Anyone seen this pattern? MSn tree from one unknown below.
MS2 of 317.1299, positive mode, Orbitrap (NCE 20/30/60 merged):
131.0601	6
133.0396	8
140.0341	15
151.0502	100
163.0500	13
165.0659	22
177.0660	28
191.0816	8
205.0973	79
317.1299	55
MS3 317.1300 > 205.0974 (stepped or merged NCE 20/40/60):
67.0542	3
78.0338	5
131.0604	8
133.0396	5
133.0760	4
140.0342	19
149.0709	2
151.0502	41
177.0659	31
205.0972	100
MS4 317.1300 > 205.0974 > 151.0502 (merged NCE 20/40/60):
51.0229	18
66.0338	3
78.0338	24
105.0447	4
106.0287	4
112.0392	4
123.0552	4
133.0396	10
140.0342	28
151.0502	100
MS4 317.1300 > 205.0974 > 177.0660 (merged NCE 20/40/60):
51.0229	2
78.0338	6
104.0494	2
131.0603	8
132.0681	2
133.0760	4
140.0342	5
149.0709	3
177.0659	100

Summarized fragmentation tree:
C17H18FN2O3+ -(C6H5FO)-> C11H13N2O2+ -(C4H6)-> C7H7N2O2+
C17H18FN2O3+ -(C6H5FO)-> C11H13N2O2+ -(C2H4)-> C9H9N2O2+
ADDUCT: [M+H]+
FORMULA: C17H17FN2O3
SMILES: O=C(O)c1ccc(N2CCC(Oc3ccc(F)cc3)CC2)nc1
